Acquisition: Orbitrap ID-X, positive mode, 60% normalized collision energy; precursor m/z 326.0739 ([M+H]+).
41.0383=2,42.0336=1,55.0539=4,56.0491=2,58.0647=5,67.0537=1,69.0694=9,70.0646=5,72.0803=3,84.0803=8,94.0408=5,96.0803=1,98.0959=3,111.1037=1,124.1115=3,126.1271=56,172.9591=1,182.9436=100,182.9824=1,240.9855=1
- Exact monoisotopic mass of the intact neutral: 325.0677
- Which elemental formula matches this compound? C15H20BrNO2
- What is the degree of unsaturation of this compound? 6
- What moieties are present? ester; tertiary amine; benzene ring; piperidine; aryl bromide
- Proposed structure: CC(CN1CCCCC1)OC(=O)c1ccccc1Br
